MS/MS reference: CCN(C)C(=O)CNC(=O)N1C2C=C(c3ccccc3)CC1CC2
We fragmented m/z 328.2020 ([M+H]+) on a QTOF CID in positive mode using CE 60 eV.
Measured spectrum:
91.0547 100 C7H7+
115.0538 5 C9H7+
128.0626 13 C10H8+
129.0701 9 C10H9+
141.0705 15 C11H9+
152.0629 3 C12H8+
153.0699 5 C12H9+
154.0782 8 C12H10+
